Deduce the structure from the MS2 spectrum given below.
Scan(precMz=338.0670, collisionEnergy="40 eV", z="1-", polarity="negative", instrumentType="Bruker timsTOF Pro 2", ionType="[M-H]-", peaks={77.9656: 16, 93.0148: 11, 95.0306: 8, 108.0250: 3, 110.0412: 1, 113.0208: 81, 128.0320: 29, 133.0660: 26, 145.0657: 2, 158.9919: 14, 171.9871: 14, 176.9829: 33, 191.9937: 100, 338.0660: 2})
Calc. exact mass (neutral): 339.0741
Formula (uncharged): C16H15F2NO3S
Substructures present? sulfonamide, benzene ring, aryl fluoride
Structure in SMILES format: O=S(=O)(NCC1CCOc2ccccc21)c1cc(F)ccc1F
